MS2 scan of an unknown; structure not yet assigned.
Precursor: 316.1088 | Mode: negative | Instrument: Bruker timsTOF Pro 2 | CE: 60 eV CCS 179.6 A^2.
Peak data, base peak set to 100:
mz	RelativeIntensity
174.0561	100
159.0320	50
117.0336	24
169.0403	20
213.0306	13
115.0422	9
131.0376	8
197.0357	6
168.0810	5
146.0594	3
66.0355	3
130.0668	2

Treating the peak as [M-H]- leaves a neutral of 316.1088 + 1.0073 = 317.1161 Da.
Of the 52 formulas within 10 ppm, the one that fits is C16H16FN3O3 (-4.7 ppm, RDBE 10).
Subformula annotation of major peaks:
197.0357 C11H5N2O2-, loss of C5H10FNO
174.0561 C10H8NO2-, loss of C6H7FN2O
169.0403 C10H5N2O-, loss of C6H10FNO2
Likely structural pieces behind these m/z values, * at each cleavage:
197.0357 *N(*)C(=O)c1cn(C)c(=O)c2ccccc12
174.0561 *C(=O)c1cn(*)c(=O)c2ccccc12
Taken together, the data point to (2S,4R)-4-fluoro-1-(2-methyl-1-oxo-1,2-dihydroisoquinoline-4-carbonyl)pyrrolidine-2-carboxamide (C16H16FN3O3; Cn1cc(C(=O)N2CC(F)CC2C(N)=O)c2ccccc2c1=O).
